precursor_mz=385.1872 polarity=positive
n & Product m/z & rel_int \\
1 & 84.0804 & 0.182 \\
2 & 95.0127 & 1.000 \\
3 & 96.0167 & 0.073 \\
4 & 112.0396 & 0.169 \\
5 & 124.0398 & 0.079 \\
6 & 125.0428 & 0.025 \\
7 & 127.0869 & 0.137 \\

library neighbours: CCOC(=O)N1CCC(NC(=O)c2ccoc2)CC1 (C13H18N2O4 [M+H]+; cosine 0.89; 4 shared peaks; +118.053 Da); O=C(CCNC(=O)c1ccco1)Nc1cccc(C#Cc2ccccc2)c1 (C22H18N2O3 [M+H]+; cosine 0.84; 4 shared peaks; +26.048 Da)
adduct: [M+H]+
neutral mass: 384.1798
candidate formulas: C20H24N4O4 (+0.4 ppm), C17H33FO4S2 (-1.3 ppm), C19H29ClN2O4 (-4.3 ppm), C10H22F6N8O (-5.6 ppm), C15H30FN2O6P (-6.8 ppm); 81 CHNOPSFCl formulas within 10 ppm
formula: C20H24N4O4
diagnostic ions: 84.0804 = tetrahydropyridinium (piperidine type)
smiles: O=C(CCNC(=O)c1ccco1)NC1CCN(C(=O)Nc2ccccc2)CC1
instrument: Bruker timsTOF Pro 2
collision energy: 60 eV
ccs: 191.2
